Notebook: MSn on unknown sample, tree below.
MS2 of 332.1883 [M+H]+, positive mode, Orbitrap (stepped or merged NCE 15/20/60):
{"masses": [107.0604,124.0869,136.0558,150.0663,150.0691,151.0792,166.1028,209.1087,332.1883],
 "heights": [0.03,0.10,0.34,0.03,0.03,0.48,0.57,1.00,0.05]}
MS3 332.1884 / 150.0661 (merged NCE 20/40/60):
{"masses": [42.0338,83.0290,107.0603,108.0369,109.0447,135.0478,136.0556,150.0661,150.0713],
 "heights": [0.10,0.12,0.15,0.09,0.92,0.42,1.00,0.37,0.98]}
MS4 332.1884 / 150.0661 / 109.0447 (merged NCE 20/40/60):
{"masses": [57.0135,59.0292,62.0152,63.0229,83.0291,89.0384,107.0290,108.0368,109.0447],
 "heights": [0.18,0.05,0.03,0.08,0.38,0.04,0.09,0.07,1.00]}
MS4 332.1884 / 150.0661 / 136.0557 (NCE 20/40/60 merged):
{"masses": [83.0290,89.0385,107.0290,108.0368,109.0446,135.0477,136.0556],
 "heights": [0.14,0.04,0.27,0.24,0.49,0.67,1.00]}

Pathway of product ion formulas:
C17H23FN5O+, minus C10H15FN2 gives C7H8N3O+
{"formula": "C17H22FN5O", "smiles": "Cc1nccc(CNC(=O)NC(C)c2cc(F)ccc2N(C)C)n1"}
